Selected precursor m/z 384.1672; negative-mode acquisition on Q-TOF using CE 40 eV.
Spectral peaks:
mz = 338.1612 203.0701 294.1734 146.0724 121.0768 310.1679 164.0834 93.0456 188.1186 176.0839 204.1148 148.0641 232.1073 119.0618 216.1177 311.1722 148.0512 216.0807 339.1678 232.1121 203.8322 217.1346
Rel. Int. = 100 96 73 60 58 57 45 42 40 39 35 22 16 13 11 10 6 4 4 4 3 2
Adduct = [M+HCOO]-
Neutral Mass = 339.1695
Fragments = 338.1612 C18H20N5O2-, 294.1734 C17H20N5-, 146.0724 C8H8N3-
Neutral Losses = CH2O2 (formic acid from the adduct) to 338.1612
Formula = C18H21N5O2
Rdbe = 11
Groups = amide, lactam, pyridine, pyrazole
Smiles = O=C(NC1CCCN(c2cccnc2)C1=O)c1[nH]nc2c1CCCC2
